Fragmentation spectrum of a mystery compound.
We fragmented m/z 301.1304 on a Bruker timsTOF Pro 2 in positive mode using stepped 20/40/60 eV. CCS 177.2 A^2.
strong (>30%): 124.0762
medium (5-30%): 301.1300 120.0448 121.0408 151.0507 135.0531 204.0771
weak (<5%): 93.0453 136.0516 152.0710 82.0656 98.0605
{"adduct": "[M+H]+", "neutral_mass": "300.1222", "precursor_ion": "C15H17N4O3+", "formula": "C15H16N4O3", "groups": "methoxy, pyridine", "smiles": "COc1cnccc1-c1noc(CCCc2ncc(C)o2)n1"}
